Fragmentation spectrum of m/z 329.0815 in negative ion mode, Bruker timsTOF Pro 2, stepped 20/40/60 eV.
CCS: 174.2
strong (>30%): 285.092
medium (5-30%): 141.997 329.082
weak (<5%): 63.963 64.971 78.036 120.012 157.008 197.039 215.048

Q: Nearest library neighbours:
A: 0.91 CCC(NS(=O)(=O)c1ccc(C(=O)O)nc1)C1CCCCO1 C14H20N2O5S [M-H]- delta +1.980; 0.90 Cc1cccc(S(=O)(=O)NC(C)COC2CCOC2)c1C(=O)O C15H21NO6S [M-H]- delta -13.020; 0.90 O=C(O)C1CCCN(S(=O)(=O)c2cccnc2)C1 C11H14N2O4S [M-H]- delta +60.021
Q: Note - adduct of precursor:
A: [M-H]-
Q: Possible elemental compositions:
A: C13H18N2O6S (+0.7 ppm), C21H14O4 (-1.3 ppm), C14H11FN6O3 (+3.4 ppm); 83 CHNOPSFCl formulas within 10 ppm
Q: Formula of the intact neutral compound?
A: C13H18N2O6S
Q: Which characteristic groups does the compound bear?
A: carboxylic acid; sulfonamide; pyridine
Q: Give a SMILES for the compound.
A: CC(COC1CCOC1)NS(=O)(=O)c1ccc(C(=O)O)nc1
